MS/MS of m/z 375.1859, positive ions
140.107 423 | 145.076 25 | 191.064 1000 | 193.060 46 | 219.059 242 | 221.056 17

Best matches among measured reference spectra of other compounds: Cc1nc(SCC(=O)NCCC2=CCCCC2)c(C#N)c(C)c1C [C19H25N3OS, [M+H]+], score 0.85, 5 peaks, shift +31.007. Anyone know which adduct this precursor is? [M+H]+. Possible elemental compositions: C19H26N4O2S (+2.6 ppm), C18H28ClF5 (-3.6 ppm), C11H22F4N8O2 (-4.2 ppm), C21H24F2N2O2 (-5.2 ppm); 77 CHNOPSFCl formulas within 10 ppm. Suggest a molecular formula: C19H26N4O2S. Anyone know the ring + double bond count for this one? 9. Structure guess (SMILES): Cc1nc(SCC(=O)NCCN2CCCCCC2=O)c(C#N)c(C)c1C. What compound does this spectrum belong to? 2-[(3-cyano-4,5,6-trimethylpyridin-2-yl)sulfanyl]-N-[2-(2-oxoazepan-1-yl)ethyl]acetamide. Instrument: Bruker timsTOF Pro 2. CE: 40 eV. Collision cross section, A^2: 197.5.
